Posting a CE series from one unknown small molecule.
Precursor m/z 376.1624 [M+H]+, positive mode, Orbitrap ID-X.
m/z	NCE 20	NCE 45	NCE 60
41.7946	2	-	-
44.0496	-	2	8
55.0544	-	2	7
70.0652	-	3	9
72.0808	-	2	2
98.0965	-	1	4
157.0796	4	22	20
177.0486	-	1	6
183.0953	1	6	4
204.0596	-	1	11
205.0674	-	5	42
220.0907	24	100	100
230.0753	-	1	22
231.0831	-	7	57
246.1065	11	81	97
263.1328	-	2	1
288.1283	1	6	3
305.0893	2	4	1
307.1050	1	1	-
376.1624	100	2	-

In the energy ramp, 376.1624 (C18H26N5S2+) starts as the base peak and 220.0907 (C11H14N3S+) ends as it.
1. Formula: C18H25N5S2
2. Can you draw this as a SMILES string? CC(C)c1cc2c(N3CCN(C4=NCC(C)(C)S4)CC3)ncnc2s1
3. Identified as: MI-3
